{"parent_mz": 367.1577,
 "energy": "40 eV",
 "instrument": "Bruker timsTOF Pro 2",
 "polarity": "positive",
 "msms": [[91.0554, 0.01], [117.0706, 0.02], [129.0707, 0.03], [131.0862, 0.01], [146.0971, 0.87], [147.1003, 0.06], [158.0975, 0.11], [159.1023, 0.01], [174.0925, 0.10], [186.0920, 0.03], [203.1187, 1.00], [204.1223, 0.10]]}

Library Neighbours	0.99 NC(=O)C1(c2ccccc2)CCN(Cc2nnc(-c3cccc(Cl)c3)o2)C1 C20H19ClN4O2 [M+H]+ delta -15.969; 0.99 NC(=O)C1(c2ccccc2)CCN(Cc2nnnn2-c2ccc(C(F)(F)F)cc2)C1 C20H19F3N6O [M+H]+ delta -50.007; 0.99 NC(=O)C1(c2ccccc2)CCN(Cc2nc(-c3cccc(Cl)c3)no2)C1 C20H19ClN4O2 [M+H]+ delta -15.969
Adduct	[M+H]+
Formula	C20H19FN4O2
Smiles	n1nc(CN2CCC(C(N)=O)(c3ccccc3)C2)oc1-c1cccc(F)c1
